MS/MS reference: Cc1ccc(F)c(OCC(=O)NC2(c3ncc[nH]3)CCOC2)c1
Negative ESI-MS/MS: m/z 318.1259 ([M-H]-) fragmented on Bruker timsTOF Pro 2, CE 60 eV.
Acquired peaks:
mz <- c(103.0426, 104.0507, 105.0347, 105.0459, 106.0536, 106.0665, 107.0508, 107.0619, 124.0572, 125.0411, 132.0465, 134.0612, 135.0569)
intensity <- c(6, 12, 6, 2, 5, 5, 3, 18, 100, 72, 12, 5, 2)
assignment <- c("C7H5N-", "C7H6N-", "C7H5O-", "C6H5N2-", "C6H6N2-", "C7H8N-", "C7H7O-", "C6H7N2-", "C7H7FN-", "C7H6FO-", NA, "C8H8NO-", "C7H7N2O-")
